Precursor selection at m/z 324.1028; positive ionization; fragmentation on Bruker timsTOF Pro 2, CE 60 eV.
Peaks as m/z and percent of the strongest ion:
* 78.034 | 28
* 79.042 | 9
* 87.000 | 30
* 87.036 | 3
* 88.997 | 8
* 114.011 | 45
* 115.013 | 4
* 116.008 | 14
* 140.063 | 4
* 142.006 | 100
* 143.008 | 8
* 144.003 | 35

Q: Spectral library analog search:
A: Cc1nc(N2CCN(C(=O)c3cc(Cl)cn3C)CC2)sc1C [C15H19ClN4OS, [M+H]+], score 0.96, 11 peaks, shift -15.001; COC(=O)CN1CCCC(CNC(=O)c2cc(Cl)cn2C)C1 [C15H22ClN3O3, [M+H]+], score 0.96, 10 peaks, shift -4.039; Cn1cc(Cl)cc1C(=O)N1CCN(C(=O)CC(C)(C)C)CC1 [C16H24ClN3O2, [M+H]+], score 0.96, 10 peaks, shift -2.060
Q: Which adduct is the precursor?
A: [M+H]+
Q: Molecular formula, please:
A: C14H15ClFN5O
Q: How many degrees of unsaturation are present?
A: 9
Q: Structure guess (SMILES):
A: Cn1cc(Cl)cc1C(=O)N1CCN(c2cc(F)ncn2)CC1
